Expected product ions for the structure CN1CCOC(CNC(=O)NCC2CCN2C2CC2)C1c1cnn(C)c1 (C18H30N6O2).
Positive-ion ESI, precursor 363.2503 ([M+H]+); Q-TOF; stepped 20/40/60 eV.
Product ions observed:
70.065	24	C4H8N+
95.061	19	C5H7N2+
109.076	19	C6H9N2+
112.076	17	C6H10NO+
125.071	12	C6H9N2O+
153.102	18	C8H13N2O+
182.129	33	C9H16N3O+
194.129	27	C10H16N3O+
237.135	17	C11H17N4O2+
294.193	54	C14H24N5O2+
363.251	100	C18H31N6O2+
